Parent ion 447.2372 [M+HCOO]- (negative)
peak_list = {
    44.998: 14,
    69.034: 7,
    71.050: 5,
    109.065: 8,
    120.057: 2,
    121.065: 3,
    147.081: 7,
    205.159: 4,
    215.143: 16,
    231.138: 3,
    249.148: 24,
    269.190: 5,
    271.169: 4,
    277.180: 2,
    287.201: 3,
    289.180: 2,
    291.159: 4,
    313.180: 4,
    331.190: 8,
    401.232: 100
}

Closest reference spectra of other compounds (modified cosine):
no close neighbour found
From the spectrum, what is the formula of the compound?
C24H34O5
Elemental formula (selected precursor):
C25H35O7-
What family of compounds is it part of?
Bile acids, alcohols and derivatives
Annotated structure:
CC(CCC(=O)O)C1CCC2C3C(=O)CC4CC(=O)CCC4(C)C3CC(=O)C12C
Which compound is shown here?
dehydrocholic acid
Instrument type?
Orbitrap ID-X
Which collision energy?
merged NCE 15/20/60
